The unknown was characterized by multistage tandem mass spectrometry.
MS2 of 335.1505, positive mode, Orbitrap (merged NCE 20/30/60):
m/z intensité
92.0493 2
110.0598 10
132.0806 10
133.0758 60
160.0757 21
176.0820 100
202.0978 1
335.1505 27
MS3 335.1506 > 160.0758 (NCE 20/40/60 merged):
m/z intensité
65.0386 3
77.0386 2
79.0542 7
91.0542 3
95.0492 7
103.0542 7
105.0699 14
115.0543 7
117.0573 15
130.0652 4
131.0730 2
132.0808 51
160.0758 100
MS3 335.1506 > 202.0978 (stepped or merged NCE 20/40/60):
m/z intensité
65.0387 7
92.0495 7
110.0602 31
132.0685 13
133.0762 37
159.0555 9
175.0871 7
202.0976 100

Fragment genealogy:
C19H19N4O2+ -(C9H9N3O)-> C10H10NO+
C19H19N4O2+ -(C8H7NO)-> C11H12N3O+
- How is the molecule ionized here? [M+H]+
- Which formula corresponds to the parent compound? C19H18N4O2
- Canonical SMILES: Cc1ccc2ncc(C(=O)NC(C)c3ccc4c(c3)CC(=O)N4)n2c1
